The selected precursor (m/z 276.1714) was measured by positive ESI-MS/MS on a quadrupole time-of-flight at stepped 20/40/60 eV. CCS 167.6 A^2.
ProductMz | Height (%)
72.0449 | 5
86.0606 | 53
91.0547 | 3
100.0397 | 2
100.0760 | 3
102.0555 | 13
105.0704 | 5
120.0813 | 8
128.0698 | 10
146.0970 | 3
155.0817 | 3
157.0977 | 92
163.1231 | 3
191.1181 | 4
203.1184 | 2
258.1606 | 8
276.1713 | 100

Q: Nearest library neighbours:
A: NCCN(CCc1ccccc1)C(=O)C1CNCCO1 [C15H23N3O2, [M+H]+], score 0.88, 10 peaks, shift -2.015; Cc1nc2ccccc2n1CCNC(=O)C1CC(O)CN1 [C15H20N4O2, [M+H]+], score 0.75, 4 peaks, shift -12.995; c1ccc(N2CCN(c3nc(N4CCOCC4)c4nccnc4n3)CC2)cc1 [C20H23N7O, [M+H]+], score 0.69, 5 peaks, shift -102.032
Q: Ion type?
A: [M+H]+
Q: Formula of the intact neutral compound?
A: C15H21N3O2
Q: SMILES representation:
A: O=C(C1CNCCO1)N1CCNCC1c1ccccc1
